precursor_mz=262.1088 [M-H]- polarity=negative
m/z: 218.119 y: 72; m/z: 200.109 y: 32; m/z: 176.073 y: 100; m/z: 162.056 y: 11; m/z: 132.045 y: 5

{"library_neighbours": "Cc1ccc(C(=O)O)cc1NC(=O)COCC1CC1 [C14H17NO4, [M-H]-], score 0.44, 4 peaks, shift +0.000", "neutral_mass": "263.1158", "formula": "C14H17NO4", "neutral_losses": "CO2 (carbon dioxide) to 218.119", "smiles": "CC1CCC(C(=O)NC(C(=O)O)c2ccccc2)O1", "instrument": "Bruker timsTOF Pro 2", "collision_energy": "20 eV", "ccs": "251.2"}
